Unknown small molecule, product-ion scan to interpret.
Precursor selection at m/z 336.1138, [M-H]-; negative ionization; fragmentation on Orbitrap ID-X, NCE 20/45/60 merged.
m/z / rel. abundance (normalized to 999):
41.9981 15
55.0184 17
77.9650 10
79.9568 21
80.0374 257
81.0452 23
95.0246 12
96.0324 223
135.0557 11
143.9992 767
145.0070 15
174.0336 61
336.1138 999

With [M-H]- as the ion type, we get M = 336.1138 + 1.0073 = 337.1211.
Tolerance 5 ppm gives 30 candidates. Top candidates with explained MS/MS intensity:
C14H19N5O3S +0.6 ppm, 100%
C11H20FN5O4S -2.7 ppm, 100%
C12H24N3O4PS -4.3 ppm, 99%
Fragment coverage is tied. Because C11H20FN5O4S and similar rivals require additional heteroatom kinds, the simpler C14H19N5O3S is chosen (+0.6 ppm; RDBE 8).
Interpreting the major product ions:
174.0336 C5H8N3O2S-, loss of C9H10N2O
80.0374 C4H4N2-, loss of C10H14N3O3S
Each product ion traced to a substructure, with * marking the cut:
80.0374 *c1cn[nH]c1C
The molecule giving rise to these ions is N1(S(=O)(=O)c2cn[nH]c2C)CCN(c2cc(OC)ccn2)CC1 (C14H19N5O3S).
